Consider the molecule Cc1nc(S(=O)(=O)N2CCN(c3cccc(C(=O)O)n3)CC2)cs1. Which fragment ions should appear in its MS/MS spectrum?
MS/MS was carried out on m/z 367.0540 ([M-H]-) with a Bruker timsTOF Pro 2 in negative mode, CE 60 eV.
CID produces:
m/z	RA
63.9626	25
64.9703	16
91.0302	8
92.0509	38
93.0461	52
98.0073	59
105.0448	9
107.0618	67
119.0610	100
135.0567	10
173.0186	13
173.0336	9
175.0322	38
178.0976	28
188.0419	11
189.0366	15
189.0509	10
202.0456	33
206.0918	12
214.0438	49
CCS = 174.7
